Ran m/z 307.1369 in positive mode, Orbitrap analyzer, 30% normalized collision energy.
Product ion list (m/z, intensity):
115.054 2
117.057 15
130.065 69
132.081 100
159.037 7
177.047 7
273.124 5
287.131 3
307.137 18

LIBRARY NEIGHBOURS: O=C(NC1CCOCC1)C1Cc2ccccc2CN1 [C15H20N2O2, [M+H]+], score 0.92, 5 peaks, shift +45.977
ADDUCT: [M+H]+
FORMULA: C15H16F2N4O
RDBE: 9
GROUPS: amide, pyridine, pyrazole
SMILES: Cn1nc(C(=O)NC(c2cccnc2)C2CC2)cc1C(F)F
